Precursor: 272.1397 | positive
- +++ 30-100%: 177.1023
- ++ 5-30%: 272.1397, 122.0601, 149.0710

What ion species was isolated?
[M+H]+
Which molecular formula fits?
C15H17N3O2
Can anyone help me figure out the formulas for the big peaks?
177.1023 C10H13N2O+; 149.0710 C8H9N2O+; 122.0601 C7H8NO+
Compute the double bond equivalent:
9
Structure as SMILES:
CCN(C(=O)c1oc(C2CC2)nc1C)c1ccncc1
Instrument:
Orbitrap ID-X
Collision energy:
NCE 20
